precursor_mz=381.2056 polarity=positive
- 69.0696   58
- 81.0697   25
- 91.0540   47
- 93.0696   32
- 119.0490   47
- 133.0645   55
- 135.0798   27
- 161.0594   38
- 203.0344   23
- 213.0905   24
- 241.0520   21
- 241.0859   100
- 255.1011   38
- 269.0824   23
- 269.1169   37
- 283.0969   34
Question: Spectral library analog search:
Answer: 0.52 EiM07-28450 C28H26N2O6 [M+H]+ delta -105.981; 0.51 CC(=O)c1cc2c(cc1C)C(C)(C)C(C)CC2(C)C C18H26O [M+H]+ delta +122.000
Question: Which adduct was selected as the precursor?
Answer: [M+H]+
Question: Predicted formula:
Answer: C24H28O4
Question: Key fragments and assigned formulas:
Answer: 283.0969 C17H15O4+; 269.1169 C17H17O3+; 255.1011 C16H15O3+; 241.0859 C15H13O3+; 91.0540 C7H7+; 69.0696 C5H9+
Question: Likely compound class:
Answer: Pyranocoumarins
Question: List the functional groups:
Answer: phenol; benzene ring
Question: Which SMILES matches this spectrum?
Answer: C=CC(C)(C)c1cc2c(O)c3c(c(C(C)(C)C=C)c2oc1=O)OC(C)(C)C=C3
Question: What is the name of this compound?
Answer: Clausarin
Question: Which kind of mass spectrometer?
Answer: Orbitrap ID-X
Question: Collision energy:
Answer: NCE 60%
